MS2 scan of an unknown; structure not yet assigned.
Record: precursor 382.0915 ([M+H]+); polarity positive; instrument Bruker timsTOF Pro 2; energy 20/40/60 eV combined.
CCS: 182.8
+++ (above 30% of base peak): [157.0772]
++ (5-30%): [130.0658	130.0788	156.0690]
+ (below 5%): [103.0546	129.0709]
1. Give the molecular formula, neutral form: C20H20BrN3
2. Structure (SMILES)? Brc1cccc(C2(CNC(c3ccccc3)c3ncc[nH]3)CC2)c1
